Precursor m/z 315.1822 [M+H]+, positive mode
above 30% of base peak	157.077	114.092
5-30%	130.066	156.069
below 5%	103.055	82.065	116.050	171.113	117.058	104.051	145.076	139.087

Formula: C17H22N4O2
Precursor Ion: C17H23N4O2+
Fragments: 157.077 C10H9N2+, 156.069 C10H8N2+, 114.092 C6H12NO+
Rdbe: 9
Groups: amide; methoxy; tertiary amine; benzene ring; pyrrolidine; imidazole
Smiles: N1(Cc2nccn2-c2ccccc2)CCCC1(COC)C(N)=O
Instrument: Bruker timsTOF Pro 2
Collision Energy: 40 eV
Ccs: 172.2
